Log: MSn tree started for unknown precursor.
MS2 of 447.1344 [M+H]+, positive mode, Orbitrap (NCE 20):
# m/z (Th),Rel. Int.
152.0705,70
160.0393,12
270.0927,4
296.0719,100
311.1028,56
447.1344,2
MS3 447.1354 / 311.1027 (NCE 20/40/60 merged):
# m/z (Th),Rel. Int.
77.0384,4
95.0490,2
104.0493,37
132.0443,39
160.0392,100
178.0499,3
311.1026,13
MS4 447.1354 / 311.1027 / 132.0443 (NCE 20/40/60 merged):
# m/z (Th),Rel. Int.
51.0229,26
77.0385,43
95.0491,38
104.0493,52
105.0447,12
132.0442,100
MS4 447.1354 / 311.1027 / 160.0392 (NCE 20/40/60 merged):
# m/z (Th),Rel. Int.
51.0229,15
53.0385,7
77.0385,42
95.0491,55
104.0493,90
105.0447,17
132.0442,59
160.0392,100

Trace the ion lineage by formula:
C25H20FN2O5+, minus C8H5FO gives C17H15N2O4+, minus C9H9NO3 gives C8H6NO+
C25H20FN2O5+, minus C8H5FO gives C17H15N2O4+, minus C8H9NO2 gives C9H6NO2+
Q: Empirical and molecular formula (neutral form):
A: C25H19FN2O5
Q: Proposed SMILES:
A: O=C(Cc1ccc(F)cc1)Nc1c(C(=O)Nc2ccc3c(c2)OCCO3)oc2ccccc12
